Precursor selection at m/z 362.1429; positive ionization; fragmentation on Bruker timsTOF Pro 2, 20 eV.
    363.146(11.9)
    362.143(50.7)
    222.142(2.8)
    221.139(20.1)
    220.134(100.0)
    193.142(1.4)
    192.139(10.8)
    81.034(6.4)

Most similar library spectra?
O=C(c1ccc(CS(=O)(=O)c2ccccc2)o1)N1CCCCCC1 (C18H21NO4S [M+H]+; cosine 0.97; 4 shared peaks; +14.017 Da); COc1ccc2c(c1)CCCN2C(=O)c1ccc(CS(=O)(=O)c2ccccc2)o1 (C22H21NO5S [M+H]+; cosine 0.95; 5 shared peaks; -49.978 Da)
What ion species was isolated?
[M+H]+
Write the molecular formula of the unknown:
C19H23NO4S
Formula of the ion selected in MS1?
C19H24NO4S+
Structural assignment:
O=C(c1ccc(CS(=O)(=O)c2ccccc2)o1)N1CCCCCCC1
